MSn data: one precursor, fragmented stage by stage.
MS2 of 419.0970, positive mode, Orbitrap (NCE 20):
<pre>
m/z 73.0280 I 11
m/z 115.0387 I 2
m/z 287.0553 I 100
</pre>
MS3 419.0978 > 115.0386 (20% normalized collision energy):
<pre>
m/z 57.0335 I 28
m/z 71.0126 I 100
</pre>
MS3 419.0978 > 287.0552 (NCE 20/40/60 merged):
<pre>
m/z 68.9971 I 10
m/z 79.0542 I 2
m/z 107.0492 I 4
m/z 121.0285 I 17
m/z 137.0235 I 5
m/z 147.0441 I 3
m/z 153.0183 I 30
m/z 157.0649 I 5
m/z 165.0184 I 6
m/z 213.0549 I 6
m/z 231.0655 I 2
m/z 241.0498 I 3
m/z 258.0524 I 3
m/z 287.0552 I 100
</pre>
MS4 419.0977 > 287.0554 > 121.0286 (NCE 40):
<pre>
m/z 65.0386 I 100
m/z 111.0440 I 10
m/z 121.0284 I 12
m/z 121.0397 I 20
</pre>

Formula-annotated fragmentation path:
C20H19O10+ -(C15H12O7)-> C5H7O3+
C20H19O10+ -(C5H8O4)-> C15H11O6+
Which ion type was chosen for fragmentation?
[M+H]+
Predicted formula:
C20H18O10
To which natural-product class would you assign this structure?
Shikimates and Phenylpropanoids / Flavonoids
Give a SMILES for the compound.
O=c1c(OC2OCC(O)C(O)C2O)c(-c2ccc(O)cc2)oc2cc(O)cc(O)c12
